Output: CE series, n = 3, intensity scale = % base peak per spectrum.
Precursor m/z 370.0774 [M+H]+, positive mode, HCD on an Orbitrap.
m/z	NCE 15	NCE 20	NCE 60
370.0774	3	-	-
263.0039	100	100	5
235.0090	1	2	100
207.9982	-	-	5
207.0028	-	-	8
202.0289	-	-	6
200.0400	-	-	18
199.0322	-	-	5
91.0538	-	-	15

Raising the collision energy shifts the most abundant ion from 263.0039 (C12H8ClN2OS+) to 235.0090 (C11H8ClN2S+).
Q: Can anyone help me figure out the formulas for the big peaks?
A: 263.0039 C12H8ClN2OS+; 235.0090 C11H8ClN2S+; 200.0400 C11H8N2S+; 91.0538 C7H7+
Q: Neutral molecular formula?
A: C19H16ClN3OS
Q: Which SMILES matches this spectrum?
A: O=C(CSc1ccc(-c2ccc(Cl)cc2)nn1)NCc1ccccc1
